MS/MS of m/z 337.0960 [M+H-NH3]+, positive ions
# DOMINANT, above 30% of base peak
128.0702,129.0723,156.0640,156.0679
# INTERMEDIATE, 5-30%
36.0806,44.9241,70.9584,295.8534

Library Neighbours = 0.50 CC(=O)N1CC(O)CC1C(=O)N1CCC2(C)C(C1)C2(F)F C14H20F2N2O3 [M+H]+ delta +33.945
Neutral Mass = 353.1142
Formula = C16H20ClN3O4
Fragments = 156.0679 C10H8N2+; 156.0640 C7H10NO3+; 128.0702 C6H10NO2+
Groups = amide, alcohol, benzene ring, pyrrolidine, aryl chloride
Smiles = CC(=O)N1CC(O)CC1C(=O)NC(C)(C(N)=O)c1cccc(Cl)c1
Instrument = Bruker timsTOF Pro 2
Collision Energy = 20 eV
